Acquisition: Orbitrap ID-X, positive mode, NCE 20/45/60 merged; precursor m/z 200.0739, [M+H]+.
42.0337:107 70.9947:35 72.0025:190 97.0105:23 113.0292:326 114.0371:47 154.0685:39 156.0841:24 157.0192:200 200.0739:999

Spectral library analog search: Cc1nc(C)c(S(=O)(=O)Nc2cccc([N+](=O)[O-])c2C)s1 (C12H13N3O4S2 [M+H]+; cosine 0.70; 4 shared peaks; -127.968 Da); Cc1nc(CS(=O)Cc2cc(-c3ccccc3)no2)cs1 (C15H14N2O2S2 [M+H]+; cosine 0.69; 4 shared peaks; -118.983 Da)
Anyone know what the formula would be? C9H13NO2S
Assigned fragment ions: 157.0192 C6H7NO2S+, 114.0371 C5H8NS+, 113.0292 C5H7NS+
Predicted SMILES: Cc1nc(CC(C)C)c(C(=O)O)s1
